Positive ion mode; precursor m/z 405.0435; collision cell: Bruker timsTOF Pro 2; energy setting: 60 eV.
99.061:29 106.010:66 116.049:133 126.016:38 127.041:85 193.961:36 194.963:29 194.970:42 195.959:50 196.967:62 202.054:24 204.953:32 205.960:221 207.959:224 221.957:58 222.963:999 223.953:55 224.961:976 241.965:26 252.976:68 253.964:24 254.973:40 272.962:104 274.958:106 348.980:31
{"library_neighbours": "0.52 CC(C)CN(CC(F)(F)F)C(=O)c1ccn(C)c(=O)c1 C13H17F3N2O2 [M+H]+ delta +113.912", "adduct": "[M+H]+", "formula": "C16H16BrF3N2O2", "precursor_ion": "C16H17BrF3N2O2+", "fragments": "222.963 C9H6BrNO+; 205.960 C9H5BrN+; 127.041 C9H5N+; 116.049 C8H6N+; 106.010 C3H2F2NO+", "smiles": "CC(C)(C)C(NC(=O)c1cc(=O)[nH]c2c(Br)cccc12)C(F)(F)F"}
